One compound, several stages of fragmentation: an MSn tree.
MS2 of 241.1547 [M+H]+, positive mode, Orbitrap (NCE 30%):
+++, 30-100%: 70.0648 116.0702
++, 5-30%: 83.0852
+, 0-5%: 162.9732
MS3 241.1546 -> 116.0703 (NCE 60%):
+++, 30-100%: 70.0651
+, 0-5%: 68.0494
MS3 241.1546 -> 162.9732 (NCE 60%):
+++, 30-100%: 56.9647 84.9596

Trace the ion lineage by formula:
C12H21N2O3+ -(C7H11NO)-> C5H10NO2+
formula: C12H20N2O3
smiles: O=C(O)C1CCCN1C(=O)NC1CCCCC1
